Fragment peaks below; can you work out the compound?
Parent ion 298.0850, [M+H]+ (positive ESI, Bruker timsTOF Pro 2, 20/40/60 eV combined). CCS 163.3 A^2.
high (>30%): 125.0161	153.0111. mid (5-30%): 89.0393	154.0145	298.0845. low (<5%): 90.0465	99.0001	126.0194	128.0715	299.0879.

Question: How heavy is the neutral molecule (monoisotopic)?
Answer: 297.0768
Question: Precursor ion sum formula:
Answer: C14H17ClNO4+
Question: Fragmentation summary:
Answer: 153.0111 C8H6ClO+; 125.0161 C7H6Cl+; 89.0393 C7H5+
Question: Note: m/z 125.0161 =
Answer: C7H6Cl+
Question: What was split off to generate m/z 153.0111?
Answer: C6H11NO3
Question: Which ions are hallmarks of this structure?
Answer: 125.0161 = chlorobenzyl
Question: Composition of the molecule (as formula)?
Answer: C14H16ClNO4
Question: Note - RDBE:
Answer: 7
Question: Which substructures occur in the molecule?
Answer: carboxylic acid; amide; alcohol; benzene ring; piperidine; aryl chloride
Question: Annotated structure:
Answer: Cc1cccc(C(=O)N2CCC(O)(C(=O)O)CC2)c1Cl
